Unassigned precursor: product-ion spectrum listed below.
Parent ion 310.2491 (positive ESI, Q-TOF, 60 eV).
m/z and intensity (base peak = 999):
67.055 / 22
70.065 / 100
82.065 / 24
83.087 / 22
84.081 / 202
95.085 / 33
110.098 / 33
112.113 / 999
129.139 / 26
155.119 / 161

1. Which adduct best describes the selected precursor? [M+H]+
2. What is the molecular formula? C17H31N3O2
3. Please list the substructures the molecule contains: amide; urea; piperidine
4. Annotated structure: CC(NC(=O)NC(C)(C)C)C1CCCN(C(=O)C2CCC2)C1
